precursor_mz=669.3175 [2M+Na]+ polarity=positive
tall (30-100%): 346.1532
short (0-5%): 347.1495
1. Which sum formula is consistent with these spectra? C19H21N3O2
2. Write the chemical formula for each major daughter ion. 346.1532 C19H21N3NaO2+
3. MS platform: Bruker timsTOF Pro 2
4. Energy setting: stepped 20/40/60 eV
5. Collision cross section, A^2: 264.3
